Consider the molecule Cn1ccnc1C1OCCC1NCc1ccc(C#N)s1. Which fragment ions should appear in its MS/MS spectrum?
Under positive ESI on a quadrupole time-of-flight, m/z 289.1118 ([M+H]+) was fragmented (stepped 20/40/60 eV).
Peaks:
<moz>94.9955 95.0608 122.0065 123.0922 151.0876 259.1022 271.1023 289.1124</moz>
<int>15 17 100 15 34 16 67 61</int>
<assignment>"C5H3S+" "C5H7N2+" "C6H4NS+" "C7H11N2+" "C8H11N2O+" "C13H15N4S+" "C14H15N4S+" "C14H17N4OS+"</assignment>
